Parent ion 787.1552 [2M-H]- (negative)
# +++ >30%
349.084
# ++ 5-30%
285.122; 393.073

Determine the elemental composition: C15H17F3N2O5S. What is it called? 4-[(1-carbamoylcyclopentyl)(methyl)sulfamoyl]-2-(trifluoromethyl)benzoic acid. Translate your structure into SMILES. CN(C1(C(N)=O)CCCC1)S(=O)(=O)c1ccc(C(=O)O)c(C(F)(F)F)c1. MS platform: Bruker timsTOF Pro 2. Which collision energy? 40 eV. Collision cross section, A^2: 250.5.
